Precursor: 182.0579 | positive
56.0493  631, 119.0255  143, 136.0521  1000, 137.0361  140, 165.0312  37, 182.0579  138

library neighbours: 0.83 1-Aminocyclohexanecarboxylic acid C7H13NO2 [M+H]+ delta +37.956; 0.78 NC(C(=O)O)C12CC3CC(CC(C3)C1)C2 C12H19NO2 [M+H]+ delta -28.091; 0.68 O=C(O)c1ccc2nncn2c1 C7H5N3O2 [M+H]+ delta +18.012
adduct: [M+H]+
candidate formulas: C5H12NO4P (+1.3 ppm), C5H4FN7 (-3.3 ppm), C7H7F4N (-4.6 ppm); 4 CHNOPSFCl formulas within 5 ppm
formula: C5H12NO4P
fragments: 136.0521 C4H11NO2P+; 119.0255 C4H8O2P+; 56.0493 C3H6N+
np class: Amino acids and Peptides > Small peptides
smiles: CP(=O)(O)CCC(N)C(=O)O
name: Phosphinothricin
main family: Streptomycetaceae
instrument: Orbitrap ID-X
collision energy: stepped or merged NCE 20/30
